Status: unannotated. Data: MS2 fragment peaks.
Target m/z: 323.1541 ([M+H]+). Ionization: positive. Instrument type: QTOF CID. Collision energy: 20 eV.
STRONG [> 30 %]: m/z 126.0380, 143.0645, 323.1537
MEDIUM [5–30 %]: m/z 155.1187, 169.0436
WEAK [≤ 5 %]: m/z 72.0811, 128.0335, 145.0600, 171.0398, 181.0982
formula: C15H22N4O2S
groups: lactam; urea; thiazole
smiles: s1cc(CNC(=O)NCC2CC(=O)N(C3CC3)C2)nc1CC
